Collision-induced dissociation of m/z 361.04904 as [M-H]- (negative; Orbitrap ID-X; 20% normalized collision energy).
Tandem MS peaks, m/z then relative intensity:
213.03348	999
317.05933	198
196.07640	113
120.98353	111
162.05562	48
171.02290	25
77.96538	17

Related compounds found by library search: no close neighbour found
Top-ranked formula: C16H14N2O6S
Write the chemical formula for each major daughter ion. 317.05933 C15H13N2O4S-, 213.03348 C8H9N2O3S-, 196.07640 C13H10NO-, 120.98353 C2H3NO3S-
Can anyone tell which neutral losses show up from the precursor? CO2 (carbon dioxide) to 317.05933
So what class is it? Benzenoids > Benzene and substituted derivatives > Anilides
Please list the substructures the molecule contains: carboxylic acid; amide; sulfonamide; benzene ring
Which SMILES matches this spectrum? CC(=O)NS(=O)(=O)c1ccc(NC(=O)c2ccccc2C(=O)O)cc1
Putative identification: Phthalylsulfacetamide
